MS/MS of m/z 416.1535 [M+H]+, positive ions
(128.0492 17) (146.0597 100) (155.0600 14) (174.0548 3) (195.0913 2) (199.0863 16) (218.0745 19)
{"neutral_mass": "415.1467", "candidate_formulas": "C22H23ClFN3O2 (-0.1 ppm), C13H25F4NO9 (-0.8 ppm), C23H21N5OS (-1.1 ppm), C20H28ClFNO3P (-4.1 ppm), C19H23F2NO7 (+4.7 ppm); 74 CHNOPSFCl formulas within 5 ppm", "formula": "C23H21N5OS", "groups": "amide; benzene ring; pyridine; piperazine; thiazole", "smiles": "c1nc(N2CCN(C(=O)c3ccc4ccccc4n3)CC2)ccc1-c1nc(C)cs1", "name": "2-{4-[5-(4-METHYL-1,3-THIAZOL-2-YL)PYRIDIN-2-YL]PIPERAZINE-1-CARBONYL}QUINOLINE", "instrument": "Orbitrap ID-X", "collision_energy": "NCE 60"}
